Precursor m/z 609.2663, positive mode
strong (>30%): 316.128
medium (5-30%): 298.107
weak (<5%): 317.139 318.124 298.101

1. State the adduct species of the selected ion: [2M+Na]+
2. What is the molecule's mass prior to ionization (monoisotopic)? 293.1376
3. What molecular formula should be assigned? C14H19N3O4
4. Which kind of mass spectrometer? Bruker timsTOF Pro 2
5. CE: 60 eV
6. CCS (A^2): 241.8
